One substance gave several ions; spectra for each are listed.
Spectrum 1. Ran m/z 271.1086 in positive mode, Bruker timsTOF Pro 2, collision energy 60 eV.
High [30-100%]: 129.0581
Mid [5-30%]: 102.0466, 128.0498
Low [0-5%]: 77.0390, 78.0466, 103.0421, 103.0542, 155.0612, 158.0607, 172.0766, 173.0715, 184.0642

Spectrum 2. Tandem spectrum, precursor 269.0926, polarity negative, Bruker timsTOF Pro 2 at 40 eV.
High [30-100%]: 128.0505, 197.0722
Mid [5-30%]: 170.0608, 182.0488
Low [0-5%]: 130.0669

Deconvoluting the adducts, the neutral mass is 270.1013 from 271.1086 as [M+H]+, 270.0999 from 269.0926 as [M-H]-.
{"formula": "C15H14N2O3", "fragments": "from the [M+H]+ precursor, 129.0581 C9H7N+; 128.0498 C9H6N+", "smiles": "O=C(NC1(C(=O)O)CCC1)c1ccc2ncccc2c1"}
